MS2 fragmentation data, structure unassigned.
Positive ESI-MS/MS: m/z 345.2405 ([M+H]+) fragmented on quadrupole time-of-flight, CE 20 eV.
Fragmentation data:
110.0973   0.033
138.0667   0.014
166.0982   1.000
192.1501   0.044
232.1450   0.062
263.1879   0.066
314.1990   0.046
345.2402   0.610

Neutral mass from [M+H]+: 345.2405 - 1.0073 = 344.2332 Da.
Within 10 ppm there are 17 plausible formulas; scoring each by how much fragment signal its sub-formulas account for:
C15H29FN6O2 -1.1 ppm, 90%
C18H28N6O +2.2 ppm, 100%
C17H32N2O5 +6.1 ppm, 95%
The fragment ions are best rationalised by C18H28N6O (delta +2.2 ppm, RDBE 8).
Here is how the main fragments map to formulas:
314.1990 C17H24N5O+, loss of methylamine (CH5N)
263.1879 C14H23N4O+, loss of C4H6N2
232.1450 C13H18N3O+, loss of C5H11N3
192.1501 C11H18N3+, loss of C7H11N3O
166.0982 C8H12N3O+, loss of C10H17N3
110.0973 C7H12N+, loss of C11H17N5O
Explained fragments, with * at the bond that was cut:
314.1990 *CCCC(CN(C)c1cncc(OCC)n1)C(*)c1ccnn1C
263.1879 *C1C(CN(C)c2cncc(OCC)n2)CCCN1C
192.1501 *CC1CCCN(C)C1c1ccnn1C
166.0982 *CN(C)c1cncc(OCC)n1
Result: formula C18H28N6O, SMILES Cn1nccc1C1C(CN(C)c2cncc(OCC)n2)CCCN1C
